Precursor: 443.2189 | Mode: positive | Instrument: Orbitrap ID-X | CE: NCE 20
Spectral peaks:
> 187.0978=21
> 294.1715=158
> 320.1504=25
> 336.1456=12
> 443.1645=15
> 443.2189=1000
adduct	[M+H]+
formula	C25H26N6O2
smiles	COc1ccc(NC(=O)N2CCC3(C2)Nc2cccnc2N=C3NCc2ccccc2)cc1
